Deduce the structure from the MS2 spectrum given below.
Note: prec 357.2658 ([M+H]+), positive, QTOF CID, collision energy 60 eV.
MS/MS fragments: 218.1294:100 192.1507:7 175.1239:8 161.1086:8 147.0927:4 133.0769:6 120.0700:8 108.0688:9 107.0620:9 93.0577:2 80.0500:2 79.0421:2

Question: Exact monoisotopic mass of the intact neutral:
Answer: 356.2576
Question: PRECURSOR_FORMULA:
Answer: C21H33N4O+
Question: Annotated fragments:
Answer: 218.1294 C12H16N3O+; 108.0688 C6H8N2+; 107.0620 C6H7N2+
Question: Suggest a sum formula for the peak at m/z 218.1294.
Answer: C12H16N3O+
Question: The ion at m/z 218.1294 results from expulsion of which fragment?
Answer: C9H17N
Question: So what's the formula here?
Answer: C21H32N4O
Question: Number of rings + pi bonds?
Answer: 8
Question: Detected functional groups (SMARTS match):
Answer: urea; pyridine; piperidine
Question: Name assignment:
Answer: 3-[(1R,2S)-2-cyclohexylcyclopropyl]-1-{[1-(pyridin-4-yl)piperidin-4-yl]methyl}urea
Question: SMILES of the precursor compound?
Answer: C1CN(c2ccncc2)CCC1CNC(=O)NC1CC1C1CCCCC1
